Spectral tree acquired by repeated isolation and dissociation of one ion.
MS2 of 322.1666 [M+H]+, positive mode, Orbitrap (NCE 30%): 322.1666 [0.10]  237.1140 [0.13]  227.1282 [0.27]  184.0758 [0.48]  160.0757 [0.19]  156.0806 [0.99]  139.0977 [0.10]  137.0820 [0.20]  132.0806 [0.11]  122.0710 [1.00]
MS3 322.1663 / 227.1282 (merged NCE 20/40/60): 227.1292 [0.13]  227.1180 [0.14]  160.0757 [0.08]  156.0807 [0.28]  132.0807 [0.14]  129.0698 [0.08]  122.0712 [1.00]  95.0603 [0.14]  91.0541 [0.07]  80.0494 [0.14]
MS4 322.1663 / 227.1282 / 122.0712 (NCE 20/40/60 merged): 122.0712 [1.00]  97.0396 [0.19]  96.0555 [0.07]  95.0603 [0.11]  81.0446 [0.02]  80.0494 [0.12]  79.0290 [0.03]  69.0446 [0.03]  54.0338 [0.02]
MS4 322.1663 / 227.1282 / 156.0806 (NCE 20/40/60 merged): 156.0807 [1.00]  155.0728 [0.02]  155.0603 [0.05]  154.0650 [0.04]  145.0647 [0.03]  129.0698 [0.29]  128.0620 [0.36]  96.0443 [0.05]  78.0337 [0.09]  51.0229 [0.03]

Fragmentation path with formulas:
C18H20N5O+, minus C5H5NO gives C13H15N4+, minus C7H7N gives C6H8N3+
C18H20N5O+, minus C5H5NO gives C13H15N4+, minus C2H5N3 gives C11H10N+
1. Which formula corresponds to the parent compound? C18H19N5O
2. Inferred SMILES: O=C(NCCNc1ncccn1)C(c1ccccc1)n1cccc1
